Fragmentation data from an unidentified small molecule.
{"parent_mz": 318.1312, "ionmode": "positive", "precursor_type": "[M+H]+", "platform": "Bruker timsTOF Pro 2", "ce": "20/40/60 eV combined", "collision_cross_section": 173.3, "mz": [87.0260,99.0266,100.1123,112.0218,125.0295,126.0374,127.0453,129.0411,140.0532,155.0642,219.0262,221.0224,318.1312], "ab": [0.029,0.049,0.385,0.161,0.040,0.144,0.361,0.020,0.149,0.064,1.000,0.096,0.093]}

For [M+H]+ the neutral molecule weighs 318.1312 - 1.0073 = 317.1239.
Taking C13H23N3O2S2 from the 44 candidates at 10 ppm (+2.4 ppm error, RDBE 4).
Subformula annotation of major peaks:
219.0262 C7H11N2O2S2+, loss of C6H13N
155.0642 C7H11N2S+, loss of C6H13NO2S
140.0532 C7H10NS+, loss of C6H14N2O2S
127.0453 C6H9NS+, loss of C7H15N2O2S
126.0374 C6H8NS+, loss of C7H16N2O2S
112.0218 C5H6NS+, loss of C8H18N2O2S
100.1123 C6H14N+, loss of C7H10N2O2S2
Annotation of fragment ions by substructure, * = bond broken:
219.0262 *S(=O)(=O)NCCc1ncc(CC)s1
155.0642 *NCCc1ncc(CC)s1
140.0532 *CCc1ncc(CC)s1
127.0453 *Cc1ncc(CC)s1
Note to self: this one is CCc1cnc(CCNS(=O)(=O)N2CCCC(C)C2)s1, C13H23N3O2S2.
